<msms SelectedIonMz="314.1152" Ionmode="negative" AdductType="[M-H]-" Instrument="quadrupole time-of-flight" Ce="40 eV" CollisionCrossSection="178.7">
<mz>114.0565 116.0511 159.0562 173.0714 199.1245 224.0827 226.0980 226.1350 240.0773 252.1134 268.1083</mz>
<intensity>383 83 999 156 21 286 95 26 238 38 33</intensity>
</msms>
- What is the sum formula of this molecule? C16H17N3O4
- Proposed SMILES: Cc1cccc2c(=O)n(CC(=O)N3CCCC3C(=O)O)cnc12
